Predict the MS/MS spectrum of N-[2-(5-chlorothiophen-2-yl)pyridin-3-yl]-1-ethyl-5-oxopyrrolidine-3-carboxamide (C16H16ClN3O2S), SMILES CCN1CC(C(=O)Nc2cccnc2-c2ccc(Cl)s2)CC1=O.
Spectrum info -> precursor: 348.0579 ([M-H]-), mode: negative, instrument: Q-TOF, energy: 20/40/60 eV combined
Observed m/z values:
141.0452 (6), 172.0100 (12), 173.0178 (57), 181.0767 (3), 227.0277 (7), 254.0152 (26), 312.0803 (3), 348.0583 (100)
